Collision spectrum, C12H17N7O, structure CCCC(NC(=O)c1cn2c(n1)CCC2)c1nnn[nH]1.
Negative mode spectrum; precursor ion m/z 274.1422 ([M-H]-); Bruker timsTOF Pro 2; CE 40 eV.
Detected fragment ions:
<peaks>
  95.063   11 C5H7N2-
  107.062   8 C6H7N2-
  123.067   5 C5H7N4-
  150.067   100 C7H8N3O-
  274.138   2
</peaks>
